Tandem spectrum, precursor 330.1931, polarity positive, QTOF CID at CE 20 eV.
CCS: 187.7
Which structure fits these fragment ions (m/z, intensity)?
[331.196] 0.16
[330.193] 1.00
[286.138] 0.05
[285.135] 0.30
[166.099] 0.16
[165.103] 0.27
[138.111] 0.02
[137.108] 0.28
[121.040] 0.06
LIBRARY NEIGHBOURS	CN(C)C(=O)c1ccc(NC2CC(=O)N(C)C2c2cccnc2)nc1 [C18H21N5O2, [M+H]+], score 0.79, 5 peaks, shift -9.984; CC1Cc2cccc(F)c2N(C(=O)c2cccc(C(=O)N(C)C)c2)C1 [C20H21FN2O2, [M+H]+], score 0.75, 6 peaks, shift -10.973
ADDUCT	[M+H]+
FORMULA	C17H23N5O2
FRAGMENTS	285.135 C15H17N4O2+, 166.099 C8H12N3O+, 165.103 C9H13N2O+, 137.108 C8H13N2+, 121.040 C6H5N2O+
SMILES	Cc1nn(C)c(C)c1C(C)C(=O)Nc1ccc(C(=O)N(C)C)cn1
